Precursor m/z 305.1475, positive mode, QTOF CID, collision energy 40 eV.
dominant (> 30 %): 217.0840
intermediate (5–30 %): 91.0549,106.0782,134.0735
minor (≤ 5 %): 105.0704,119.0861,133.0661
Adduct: [M+H]+
Formula: C14H19F3N2O2
Fragments: 217.0840 C11H12F3O+, 106.0782 C8H10+
Smiles: Cc1cc(CN(C)CC(N)=O)cc(C)c1OCC(F)(F)F
Name: 2-({[3,5-dimethyl-4-(2,2,2-trifluoroethoxy)phenyl]methyl}(methyl)amino)acetamide
